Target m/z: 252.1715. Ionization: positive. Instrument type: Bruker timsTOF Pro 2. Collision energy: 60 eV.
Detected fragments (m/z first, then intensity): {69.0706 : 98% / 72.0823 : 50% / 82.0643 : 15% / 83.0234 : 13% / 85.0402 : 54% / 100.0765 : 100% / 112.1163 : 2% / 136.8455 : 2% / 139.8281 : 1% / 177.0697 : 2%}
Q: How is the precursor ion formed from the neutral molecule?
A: [M+H]+
Q: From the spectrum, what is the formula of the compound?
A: C13H21N3O2
Q: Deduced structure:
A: N1(CC=C(C)C)CC(C)OC(c2nc(C)no2)C1
